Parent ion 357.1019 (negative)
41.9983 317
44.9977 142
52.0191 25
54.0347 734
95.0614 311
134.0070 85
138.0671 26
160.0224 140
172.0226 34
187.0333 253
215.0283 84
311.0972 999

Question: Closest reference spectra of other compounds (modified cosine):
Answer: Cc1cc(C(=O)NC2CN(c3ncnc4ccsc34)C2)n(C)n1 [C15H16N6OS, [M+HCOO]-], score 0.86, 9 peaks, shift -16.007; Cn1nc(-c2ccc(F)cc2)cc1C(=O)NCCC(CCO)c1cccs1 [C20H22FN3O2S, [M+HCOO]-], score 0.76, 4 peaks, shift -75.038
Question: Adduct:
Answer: [M+HCOO]-
Question: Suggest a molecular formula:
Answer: C16H16N4OS
Question: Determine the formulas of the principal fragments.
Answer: 311.0972 C16H15N4OS-, 215.0283 C11H7N2OS-, 187.0333 C10H7N2S-, 172.0226 C10H6NS-, 160.0224 C9H6NS-, 95.0614 C5H7N2-, 41.9983 CNO-
Question: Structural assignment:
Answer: Cc1cc(C(=O)NCc2cccnc2-c2ccsc2)n(C)n1
Question: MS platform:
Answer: Orbitrap ID-X, MSn scans merged into one pseudo-MS2
Question: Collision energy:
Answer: merged NCE 15/20/40/60
